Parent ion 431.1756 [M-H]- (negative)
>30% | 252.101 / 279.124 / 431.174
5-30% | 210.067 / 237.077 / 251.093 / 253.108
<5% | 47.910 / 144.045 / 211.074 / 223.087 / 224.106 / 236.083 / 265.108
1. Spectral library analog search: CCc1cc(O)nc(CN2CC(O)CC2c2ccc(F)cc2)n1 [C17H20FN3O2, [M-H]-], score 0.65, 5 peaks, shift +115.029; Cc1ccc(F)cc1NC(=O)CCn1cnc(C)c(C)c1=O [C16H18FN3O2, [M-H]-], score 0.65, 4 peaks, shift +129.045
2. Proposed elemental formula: C21H28N4O4S
3. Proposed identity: RIP2 kinase inhibitor 2
4. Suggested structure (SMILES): COCCOc1cc2nccc(Nc3n[nH]c(C)c3C)c2cc1S(=O)(=O)C(C)(C)C
5. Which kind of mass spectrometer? Orbitrap ID-X
6. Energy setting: merged NCE 20/45/60
